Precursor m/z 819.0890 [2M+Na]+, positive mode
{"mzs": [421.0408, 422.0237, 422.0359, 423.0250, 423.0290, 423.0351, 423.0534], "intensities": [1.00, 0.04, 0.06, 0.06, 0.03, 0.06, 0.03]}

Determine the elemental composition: C18H14N4O3S2
Which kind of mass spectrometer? Bruker timsTOF Pro 2
Energy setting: 40 eV
